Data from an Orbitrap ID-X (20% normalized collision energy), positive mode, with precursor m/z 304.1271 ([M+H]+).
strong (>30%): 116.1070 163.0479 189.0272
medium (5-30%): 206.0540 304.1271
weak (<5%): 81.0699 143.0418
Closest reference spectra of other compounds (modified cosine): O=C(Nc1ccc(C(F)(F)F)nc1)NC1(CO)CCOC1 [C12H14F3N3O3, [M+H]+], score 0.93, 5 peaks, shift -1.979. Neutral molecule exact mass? 303.1195. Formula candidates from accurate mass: C13H16F3N3O2 (+1.2 ppm), C8H17ClF3N7 (+4.0 ppm), C12H21ClF3NO2 (-4.8 ppm), C10H23ClFN3O2S (+4.8 ppm); 18 CHNOPSFCl formulas within 5 ppm. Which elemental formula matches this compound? C13H16F3N3O2. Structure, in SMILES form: O=C(Nc1ccc(C(F)(F)F)nc1)NC1(CO)CCCC1.
